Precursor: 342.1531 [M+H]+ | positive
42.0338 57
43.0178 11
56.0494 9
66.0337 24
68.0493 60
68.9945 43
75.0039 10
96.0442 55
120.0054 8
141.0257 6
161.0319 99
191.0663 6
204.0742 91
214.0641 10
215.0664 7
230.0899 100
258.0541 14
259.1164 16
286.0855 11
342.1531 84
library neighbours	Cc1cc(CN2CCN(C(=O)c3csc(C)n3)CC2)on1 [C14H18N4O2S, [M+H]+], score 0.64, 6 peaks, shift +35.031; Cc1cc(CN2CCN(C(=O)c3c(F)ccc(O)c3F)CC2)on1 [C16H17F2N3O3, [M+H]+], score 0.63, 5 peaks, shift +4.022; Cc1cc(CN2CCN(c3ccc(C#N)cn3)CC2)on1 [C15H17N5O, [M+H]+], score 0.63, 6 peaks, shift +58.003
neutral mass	341.1463
formula	C15H18F3N5O
fragments	230.0899 C10H11F3N3+; 204.0742 C8H9F3N3+; 161.0319 C6H4F3N2+; 96.0442 C5H6NO+; 68.9945 CF3+; 68.0493 C4H6N+; 66.0337 C4H4N+; 42.0338 C2H4N+
smiles	Cc1cc(CN2CCN(c3cc(C(F)(F)F)nc(C)n3)CC2)on1
instrument	Orbitrap ID-X, MSn scans merged into one pseudo-MS2
collision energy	NCE 20/40/45/60 merged
